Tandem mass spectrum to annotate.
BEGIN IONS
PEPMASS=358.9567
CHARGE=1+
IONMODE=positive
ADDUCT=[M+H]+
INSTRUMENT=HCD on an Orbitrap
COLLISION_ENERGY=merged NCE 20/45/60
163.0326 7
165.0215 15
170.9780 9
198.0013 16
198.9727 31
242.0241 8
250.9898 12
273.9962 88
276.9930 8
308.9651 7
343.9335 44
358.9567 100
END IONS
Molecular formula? C14H9Cl3N2OS
Structural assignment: CSc1nc2cc(Oc3cccc(Cl)c3Cl)c(Cl)cc2[nH]1
Any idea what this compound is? Triclabendazole
